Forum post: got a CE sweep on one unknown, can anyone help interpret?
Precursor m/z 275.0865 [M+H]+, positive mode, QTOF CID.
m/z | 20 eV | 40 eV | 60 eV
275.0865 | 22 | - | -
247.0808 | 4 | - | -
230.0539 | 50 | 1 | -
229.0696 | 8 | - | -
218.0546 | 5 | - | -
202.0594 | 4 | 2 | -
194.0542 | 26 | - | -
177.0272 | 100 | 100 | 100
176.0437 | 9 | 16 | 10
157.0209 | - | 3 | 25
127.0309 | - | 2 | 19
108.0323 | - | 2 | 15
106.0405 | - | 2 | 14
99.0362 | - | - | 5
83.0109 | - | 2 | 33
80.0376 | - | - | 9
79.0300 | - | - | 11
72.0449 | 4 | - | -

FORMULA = C9H9F3N6O
SMILES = O=C(NCc1c[nH]nn1)c1ccn(CC(F)(F)F)n1
